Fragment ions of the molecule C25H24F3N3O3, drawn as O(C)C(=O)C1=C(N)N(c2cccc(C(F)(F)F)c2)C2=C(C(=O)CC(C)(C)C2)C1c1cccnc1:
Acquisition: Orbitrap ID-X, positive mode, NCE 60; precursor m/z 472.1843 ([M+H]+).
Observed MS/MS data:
strong (>30%): 361.1153 80.0490 379.1260 393.1416
medium (5-30%): 356.1002 440.1575 341.1092 305.0536 83.0487 396.1700 384.0959 321.1015
